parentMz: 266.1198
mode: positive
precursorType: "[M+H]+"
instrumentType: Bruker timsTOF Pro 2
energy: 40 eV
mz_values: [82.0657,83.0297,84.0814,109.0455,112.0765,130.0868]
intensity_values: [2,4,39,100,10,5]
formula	C14H16FNO3
smiles	CC1(C(=O)O)CCN(C(=O)Cc2ccc(F)cc2)C1
